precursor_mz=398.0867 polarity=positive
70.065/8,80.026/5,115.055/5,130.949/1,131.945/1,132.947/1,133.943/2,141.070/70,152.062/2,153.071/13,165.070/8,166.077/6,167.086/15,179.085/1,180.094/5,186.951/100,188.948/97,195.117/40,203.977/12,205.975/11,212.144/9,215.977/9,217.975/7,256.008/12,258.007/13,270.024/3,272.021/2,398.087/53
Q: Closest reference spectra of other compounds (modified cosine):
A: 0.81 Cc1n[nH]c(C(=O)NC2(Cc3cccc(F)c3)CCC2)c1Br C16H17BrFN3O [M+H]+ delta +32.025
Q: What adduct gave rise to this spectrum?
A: [M+H]+
Q: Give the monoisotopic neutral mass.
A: 397.0790
Q: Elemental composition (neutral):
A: C20H20BrN3O
Q: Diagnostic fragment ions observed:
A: 70.065 = pyrrolinium (proline/pyrrolidine immonium)
Q: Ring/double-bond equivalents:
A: 12
Q: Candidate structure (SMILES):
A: Cc1n[nH]c(C(=O)N2CCCC2Cc2cccc3ccccc23)c1Br
Q: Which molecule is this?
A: 4-bromo-3-methyl-5-{2-[(naphthalen-1-yl)methyl]pyrrolidine-1-carbonyl}-1H-pyrazole
Q: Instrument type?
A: Bruker timsTOF Pro 2
Q: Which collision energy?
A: stepped 20/40/60 eV
Q: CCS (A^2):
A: 170.5
